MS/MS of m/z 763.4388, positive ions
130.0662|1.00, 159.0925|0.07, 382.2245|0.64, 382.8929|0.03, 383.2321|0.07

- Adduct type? [2M+H]+
- Anyone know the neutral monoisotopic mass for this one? 381.2165
- Assigned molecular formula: C21H27N5O2
- How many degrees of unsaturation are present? 11
- Assigned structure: COCCN1C(=O)CC(CNCc2cccc3[nH]ccc23)C1c1cnn(C)c1
- Which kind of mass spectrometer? Bruker timsTOF Pro 2
- Which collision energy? 40 eV
